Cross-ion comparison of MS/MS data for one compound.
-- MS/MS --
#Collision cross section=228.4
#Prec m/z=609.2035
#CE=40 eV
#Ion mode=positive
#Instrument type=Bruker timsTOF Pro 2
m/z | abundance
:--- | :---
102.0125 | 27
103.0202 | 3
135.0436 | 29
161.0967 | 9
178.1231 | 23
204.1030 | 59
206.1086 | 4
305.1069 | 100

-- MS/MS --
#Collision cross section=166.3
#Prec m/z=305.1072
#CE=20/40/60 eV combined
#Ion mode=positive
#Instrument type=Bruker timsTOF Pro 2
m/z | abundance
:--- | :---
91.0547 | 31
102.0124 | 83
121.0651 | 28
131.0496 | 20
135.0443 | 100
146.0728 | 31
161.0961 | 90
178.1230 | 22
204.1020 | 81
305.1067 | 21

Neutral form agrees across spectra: 304.0981 from 609.2035 as [2M+H]+; 304.0999 from 305.1072 as [M+H]+.
Question: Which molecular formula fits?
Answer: C14H16N4O2S
Question: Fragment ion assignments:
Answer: from the [M+H]+ precursor, 204.1020 C12H14NO2+; 161.0961 C11H13O+; 121.0651 C8H9O+; 102.0124 C2H4N3S+; 91.0547 C7H7+
Question: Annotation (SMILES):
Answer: COc1cccc(C2CCCN2C(=O)Nc2nncs2)c1
